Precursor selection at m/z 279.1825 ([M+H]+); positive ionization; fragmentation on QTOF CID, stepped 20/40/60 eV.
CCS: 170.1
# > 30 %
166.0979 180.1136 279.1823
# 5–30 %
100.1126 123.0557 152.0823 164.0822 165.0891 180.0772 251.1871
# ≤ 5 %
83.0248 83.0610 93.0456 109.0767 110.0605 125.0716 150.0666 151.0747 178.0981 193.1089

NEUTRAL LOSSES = CO (carbon monoxide) to 251.1871
FORMULA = C14H22N4O2
SMILES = COc1cc(C)nc(N2CCN(CC(C)C)C(=O)C2)n1
